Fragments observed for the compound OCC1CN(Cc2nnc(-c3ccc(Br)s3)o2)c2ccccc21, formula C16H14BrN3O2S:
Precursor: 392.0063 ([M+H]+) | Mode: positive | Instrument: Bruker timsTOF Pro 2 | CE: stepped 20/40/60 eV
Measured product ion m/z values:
117.058, 8 C8H7N+; 130.065, 4 C9H8N+
131.073, 4 C9H9N+; 132.081, 28 C9H10N+
144.081, 12 C10H10N+; 162.092, 100 C10H12NO+
CCS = 184.5
